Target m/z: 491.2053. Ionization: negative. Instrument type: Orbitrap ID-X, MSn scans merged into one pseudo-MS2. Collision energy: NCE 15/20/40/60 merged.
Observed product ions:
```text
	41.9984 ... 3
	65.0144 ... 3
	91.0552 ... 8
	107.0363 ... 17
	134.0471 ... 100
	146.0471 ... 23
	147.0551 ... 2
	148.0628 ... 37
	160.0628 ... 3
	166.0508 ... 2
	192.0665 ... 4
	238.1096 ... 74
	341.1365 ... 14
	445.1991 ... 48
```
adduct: [M+HCOO]-
formula: C24H26N6O3
smiles: COc1cc(OC)cc(C(=O)NCCn2ncc3c(NCCc4ccccc4)ncnc32)c1
